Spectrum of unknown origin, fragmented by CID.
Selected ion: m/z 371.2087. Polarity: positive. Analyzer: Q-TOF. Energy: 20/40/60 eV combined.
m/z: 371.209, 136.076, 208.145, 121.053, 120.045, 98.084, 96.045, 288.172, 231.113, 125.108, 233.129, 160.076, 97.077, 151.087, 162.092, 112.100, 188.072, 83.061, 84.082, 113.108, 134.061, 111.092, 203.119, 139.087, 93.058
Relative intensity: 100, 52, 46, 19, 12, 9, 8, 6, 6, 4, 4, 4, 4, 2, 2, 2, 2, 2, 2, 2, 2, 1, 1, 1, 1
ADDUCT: [M+H]+
NEUTRAL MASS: 370.2005
PRECURSOR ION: C20H27N4O3+
FRAGMENTS: 288.172 C16H22N3O2+, 231.113 C13H15N2O2+, 208.145 C11H18N3O+, 136.076 C8H10NO+, 125.108 C7H13N2+, 120.045 C7H6NO+, 98.084 C5H10N2+, 96.045 C5H6NO+
FORMULA: C20H26N4O3
RDBE: 10
GROUPS: lactam, methoxy, tertiary amine, benzene ring, piperazine
SMILES: COc1ccccc1N1CCC(N2CCN(Cc3cc(C)no3)CC2)C1=O
NAME: 1-(2-methoxyphenyl)-3-{4-[(3-methyl-1,2-oxazol-5-yl)methyl]piperazin-1-yl}pyrrolidin-2-one
